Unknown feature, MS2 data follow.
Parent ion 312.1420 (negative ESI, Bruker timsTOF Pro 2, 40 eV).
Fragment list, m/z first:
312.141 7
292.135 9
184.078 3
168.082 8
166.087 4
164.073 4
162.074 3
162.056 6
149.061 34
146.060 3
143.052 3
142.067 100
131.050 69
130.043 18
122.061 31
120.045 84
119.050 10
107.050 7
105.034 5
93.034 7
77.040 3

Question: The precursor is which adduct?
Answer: [M-H]-
Question: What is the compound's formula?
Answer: C16H21F2NO3
Question: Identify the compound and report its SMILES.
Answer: O=C(NC(CO)Cc1ccc(O)cc1)C1CCCC(F)(F)C1
